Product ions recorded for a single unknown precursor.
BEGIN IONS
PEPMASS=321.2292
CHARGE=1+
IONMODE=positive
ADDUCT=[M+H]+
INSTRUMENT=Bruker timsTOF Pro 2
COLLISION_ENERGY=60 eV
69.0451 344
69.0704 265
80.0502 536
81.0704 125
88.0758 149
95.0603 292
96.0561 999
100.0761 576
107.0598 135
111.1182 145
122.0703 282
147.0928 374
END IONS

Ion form [M+H]+; neutral M computed as 321.2292 - 1.0073 = 320.2219.
Candidates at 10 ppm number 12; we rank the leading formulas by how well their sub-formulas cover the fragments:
C17H28N4O2 +2.2 ppm, 93%
C10H25FN10O +7.0 ppm, 88%
C12H26F2N8 -9.1 ppm, 88%
C10H28N10S 0.0 ppm, 81%
C15H27F3N4 +9.8 ppm, 81%
The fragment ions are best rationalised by C17H28N4O2 (delta +2.2 ppm, RDBE 6).
Which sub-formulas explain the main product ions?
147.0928 C9H11N2+, loss of C8H18N2O2
122.0703 C6H8N3+, loss of C11H21NO2
100.0761 C5H10NO+, loss of C12H19N3O; methylene-morpholinium
96.0561 C4H6N3+, loss of C13H23NO2
80.0502 C5H6N+, loss of C12H23N3O2
69.0704 C5H9+, loss of C12H20N4O2
69.0451 C3H5N2+, loss of C14H24N2O2
Rough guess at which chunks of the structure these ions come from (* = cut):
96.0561 *Cn1cc(N*)cn1
69.0451 *c1cnn(*)c1
Final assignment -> 2-{4-[(2,3-dimethylcyclohexyl)amino]-1H-pyrazol-1-yl}-1-(morpholin-4-yl)ethan-1-one, C17H28N4O2, CC1CCCC(Nc2cnn(CC(=O)N3CCOCC3)c2)C1C
